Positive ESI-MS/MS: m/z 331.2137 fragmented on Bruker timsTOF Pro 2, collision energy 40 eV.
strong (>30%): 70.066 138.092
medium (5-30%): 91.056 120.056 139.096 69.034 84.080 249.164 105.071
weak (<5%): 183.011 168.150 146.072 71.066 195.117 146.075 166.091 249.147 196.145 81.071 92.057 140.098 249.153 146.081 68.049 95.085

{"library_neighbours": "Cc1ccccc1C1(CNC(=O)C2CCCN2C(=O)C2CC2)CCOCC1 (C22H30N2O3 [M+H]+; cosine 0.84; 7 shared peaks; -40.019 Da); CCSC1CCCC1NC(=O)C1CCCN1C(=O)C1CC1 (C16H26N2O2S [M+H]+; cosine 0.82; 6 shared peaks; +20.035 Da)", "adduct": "[M+H]+", "formula": "C18H26N4O2", "precursor_ion": "C18H27N4O2+", "fragments": "138.092 C8H12NO+; 91.056 C7H7+; 70.066 C4H8N+", "groups": "amide, lactam, pyrrolidine, pyrazole", "smiles": "C1C(C(=O)N2CCCC2Cn2cc(C)cn2)CC(=O)N1CC1CC1"}
